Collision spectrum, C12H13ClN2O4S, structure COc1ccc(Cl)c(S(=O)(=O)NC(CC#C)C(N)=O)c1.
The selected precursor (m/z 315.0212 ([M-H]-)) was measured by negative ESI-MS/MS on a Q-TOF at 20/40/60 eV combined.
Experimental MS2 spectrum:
strong (>30%): 219.9846 [C7H7ClNO3S-]
medium (5-30%): 77.9645 [NO2S-] 140.9985 156.0222 204.9716 315.0214 [C12H12ClN2O4S-]
weak (<5%): 105.0211 168.9841 211.0275 251.0597
CCS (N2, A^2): 164.9
